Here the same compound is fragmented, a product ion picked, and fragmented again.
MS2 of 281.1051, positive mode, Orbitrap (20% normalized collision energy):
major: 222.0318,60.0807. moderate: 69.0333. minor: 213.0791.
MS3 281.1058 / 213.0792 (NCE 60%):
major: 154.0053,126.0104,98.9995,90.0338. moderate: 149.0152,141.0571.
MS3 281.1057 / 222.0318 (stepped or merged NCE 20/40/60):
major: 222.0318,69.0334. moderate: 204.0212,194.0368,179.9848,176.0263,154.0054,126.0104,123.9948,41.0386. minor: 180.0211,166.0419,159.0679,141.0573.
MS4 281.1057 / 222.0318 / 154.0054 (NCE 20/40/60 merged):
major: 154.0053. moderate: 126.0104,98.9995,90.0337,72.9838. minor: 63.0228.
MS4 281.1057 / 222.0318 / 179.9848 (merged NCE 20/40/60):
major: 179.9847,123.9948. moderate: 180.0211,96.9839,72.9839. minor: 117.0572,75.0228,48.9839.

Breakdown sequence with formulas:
C14H18ClN2O2+, minus C4H4O gives C10H14ClN2O+
C14H18ClN2O2+, minus C3H9N gives C11H9ClNO2+, minus C4H4O gives C7H5ClNO+
C14H18ClN2O2+, minus C3H9N gives C11H9ClNO2+, minus C3H6 gives C8H3ClNO2+
1. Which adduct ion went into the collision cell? [M+H]+
2. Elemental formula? C14H17ClN2O2
3. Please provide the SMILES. O=C(NC(C)C)c1ccc(Cl)cc1NC(=O)C1CC1
